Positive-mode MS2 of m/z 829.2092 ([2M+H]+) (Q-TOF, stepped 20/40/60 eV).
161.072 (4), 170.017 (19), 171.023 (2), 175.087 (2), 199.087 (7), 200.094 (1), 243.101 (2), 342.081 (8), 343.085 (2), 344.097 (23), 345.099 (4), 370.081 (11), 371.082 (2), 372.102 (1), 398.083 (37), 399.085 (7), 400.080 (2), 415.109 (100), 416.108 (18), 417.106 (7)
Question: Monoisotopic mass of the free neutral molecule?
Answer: 414.1007
Question: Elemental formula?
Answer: C19H16ClFN6O2
Question: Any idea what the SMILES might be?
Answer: Cc1c(C(=O)Nc2ccc3c(c2)N(C(N)=O)CC3)nnn1-c1ccc(Cl)cc1F
